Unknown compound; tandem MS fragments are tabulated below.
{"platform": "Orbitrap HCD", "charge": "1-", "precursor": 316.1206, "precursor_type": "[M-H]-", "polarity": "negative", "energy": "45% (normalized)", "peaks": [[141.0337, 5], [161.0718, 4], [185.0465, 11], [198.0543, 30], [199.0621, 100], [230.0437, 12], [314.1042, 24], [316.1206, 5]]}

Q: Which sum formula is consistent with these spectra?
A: C18H15N5O
Q: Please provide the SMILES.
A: O=C1NNc2nc(CN3Cc4ccccc4C3)nc3cccc1c23
